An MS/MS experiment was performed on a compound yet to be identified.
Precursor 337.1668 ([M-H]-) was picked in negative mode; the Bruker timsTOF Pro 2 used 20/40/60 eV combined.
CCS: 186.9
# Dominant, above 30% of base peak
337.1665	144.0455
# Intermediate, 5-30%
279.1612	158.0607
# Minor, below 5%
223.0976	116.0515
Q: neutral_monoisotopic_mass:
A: 338.1743
Q: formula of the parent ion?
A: C19H21N4O2-
Q: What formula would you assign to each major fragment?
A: 279.1612 C17H19N4-; 158.0607 C10H8NO-; 144.0455 C9H6NO-
Q: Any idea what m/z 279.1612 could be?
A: C17H19N4-
Q: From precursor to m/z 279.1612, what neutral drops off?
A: C2H2O2
Q: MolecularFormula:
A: C19H22N4O2
Q: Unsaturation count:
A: 11
Q: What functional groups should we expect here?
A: amide; benzene ring; pyridine; pyrazole
Q: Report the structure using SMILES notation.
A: Cc1cc(NC(=O)COc2cccc3cccnc23)n(C(C)(C)C)n1
